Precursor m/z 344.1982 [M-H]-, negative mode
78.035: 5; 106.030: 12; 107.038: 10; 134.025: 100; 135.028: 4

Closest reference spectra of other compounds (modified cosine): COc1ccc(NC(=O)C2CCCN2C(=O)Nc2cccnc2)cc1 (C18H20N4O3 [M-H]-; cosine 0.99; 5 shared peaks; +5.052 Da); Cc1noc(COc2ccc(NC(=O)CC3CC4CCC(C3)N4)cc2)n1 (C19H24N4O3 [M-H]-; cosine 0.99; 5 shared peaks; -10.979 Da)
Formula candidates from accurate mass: C11H29ClFN7O2 (-0.2 ppm), C19H27N3O3 (+0.7 ppm), C17H29F2N3S (+1.3 ppm), C16H31ClF3NO (+2.5 ppm); 27 CHNOPSFCl formulas within 10 ppm
Which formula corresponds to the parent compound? C19H27N3O3
What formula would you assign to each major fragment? 134.025 C7H4NO2-; 107.038 C6H5NO-; 106.030 C6H4NO-
In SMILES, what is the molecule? NC(=O)N1CCCC1C(=O)Nc1ccc(OCC2CCCCC2)cc1
Instrument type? Bruker timsTOF Pro 2
CE: 60 eV
CCS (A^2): 200.2
